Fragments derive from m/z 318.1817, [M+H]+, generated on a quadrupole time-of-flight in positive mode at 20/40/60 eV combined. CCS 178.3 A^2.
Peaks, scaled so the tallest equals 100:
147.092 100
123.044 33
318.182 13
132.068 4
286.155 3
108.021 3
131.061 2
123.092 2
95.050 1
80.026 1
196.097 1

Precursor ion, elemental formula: C17H24N3O3+. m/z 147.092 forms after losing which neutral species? C8H13NO3. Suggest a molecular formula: C17H23N3O3. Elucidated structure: Cc1[nH]c(C2CC(OC)CN2C(=O)c2ccoc2CC)nc1C. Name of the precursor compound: 2-[(2S,4R)-1-(2-ethylfuran-3-carbonyl)-4-methoxypyrrolidin-2-yl]-4,5-dimethyl-1H-imidazole.
